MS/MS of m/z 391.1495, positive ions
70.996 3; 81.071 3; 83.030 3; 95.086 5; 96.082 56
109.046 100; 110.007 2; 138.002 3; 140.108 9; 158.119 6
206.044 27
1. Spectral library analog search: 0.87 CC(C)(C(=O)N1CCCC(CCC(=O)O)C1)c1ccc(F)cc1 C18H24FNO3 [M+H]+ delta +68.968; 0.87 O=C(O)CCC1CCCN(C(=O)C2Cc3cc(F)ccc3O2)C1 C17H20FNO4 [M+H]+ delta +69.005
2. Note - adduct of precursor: [M+H]+
3. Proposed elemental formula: C20H23FN2O3S
4. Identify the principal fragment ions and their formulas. 206.044 C11H9FNS+, 109.046 C7H6F+, 96.082 C6H10N+
5. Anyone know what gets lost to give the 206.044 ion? C9H15NO3
6. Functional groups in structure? carboxylic acid, amide, benzene ring, piperidine, thiazole, aryl fluoride
7. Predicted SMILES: O=C(O)CCC1CCCN(C(=O)Cc2csc(Cc3ccc(F)cc3)n2)C1
8. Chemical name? 3-[1-(2-{2-[(4-fluorophenyl)methyl]-1,3-thiazol-4-yl}acetyl)piperidin-3-yl]propanoic acid
9. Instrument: Bruker timsTOF Pro 2
10. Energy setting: 60 eV
11. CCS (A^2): 193.0
